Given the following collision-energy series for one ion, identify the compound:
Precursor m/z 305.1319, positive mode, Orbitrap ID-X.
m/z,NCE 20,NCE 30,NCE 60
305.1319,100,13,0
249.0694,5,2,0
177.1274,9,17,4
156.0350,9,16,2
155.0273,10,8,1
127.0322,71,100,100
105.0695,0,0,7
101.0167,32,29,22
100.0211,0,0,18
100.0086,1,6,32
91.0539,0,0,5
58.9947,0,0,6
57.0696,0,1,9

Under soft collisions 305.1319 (C16H21N2O2S+) leads; under hard collisions 127.0322 (C5H7N2S+) leads.
{"adduct": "[M+H]+", "formula": "C16H20N2O2S", "smiles": "O=C(Nc1nccs1)C(C)Oc1ccc(C(C)(C)C)cc1", "name": "2-(4-tert-butylphenoxy)-N-(1,3-thiazol-2-yl)propanamide"}
